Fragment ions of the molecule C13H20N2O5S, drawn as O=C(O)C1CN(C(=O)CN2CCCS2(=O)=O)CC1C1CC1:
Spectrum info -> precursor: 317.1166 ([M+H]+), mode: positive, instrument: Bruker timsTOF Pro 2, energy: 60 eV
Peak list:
strong (>30%): 70.0660 134.0272
medium (5-30%): 68.0497 81.0704
weak (<5%): 77.0406 79.0554 91.0543 93.0703 94.0651 96.0459 108.0807 168.1016
